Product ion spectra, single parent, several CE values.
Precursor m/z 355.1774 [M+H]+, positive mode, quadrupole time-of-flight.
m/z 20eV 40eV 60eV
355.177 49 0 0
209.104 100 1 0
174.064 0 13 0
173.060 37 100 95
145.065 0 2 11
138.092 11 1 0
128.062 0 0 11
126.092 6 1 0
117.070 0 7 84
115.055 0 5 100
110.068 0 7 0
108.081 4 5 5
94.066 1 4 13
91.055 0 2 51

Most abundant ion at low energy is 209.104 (C9H13N4O2+); at high energy it is 115.055 (C9H7+).
Question: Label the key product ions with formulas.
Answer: 209.104 C9H13N4O2+; 173.060 C11H9O2+; 145.065 C10H9O+; 128.062 C10H8+; 117.070 C9H9+; 115.055 C9H7+
Question: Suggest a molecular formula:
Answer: C19H22N4O3
Question: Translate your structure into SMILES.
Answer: COC1CN(C(=O)c2oc3c(C)cccc3c2C)CC1c1cn(C)nn1
